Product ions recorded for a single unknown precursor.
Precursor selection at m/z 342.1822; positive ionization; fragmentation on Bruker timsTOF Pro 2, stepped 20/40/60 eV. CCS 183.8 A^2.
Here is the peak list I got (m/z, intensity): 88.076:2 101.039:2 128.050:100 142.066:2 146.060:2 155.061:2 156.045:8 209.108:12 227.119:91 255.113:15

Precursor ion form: [M+H]+
Precursor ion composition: C19H24N3O3+
m/z 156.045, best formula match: C10H6NO+
Which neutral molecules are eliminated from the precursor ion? C4H9NO (morpholine) to 255.113
Assigned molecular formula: C19H23N3O3
Rings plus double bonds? 10
Which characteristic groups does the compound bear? amide, benzene ring, pyridine, morpholine
Output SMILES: c1ccc2ccnc(C(=O)NC(C(=O)N3CCOCC3)C(C)C)c2c1
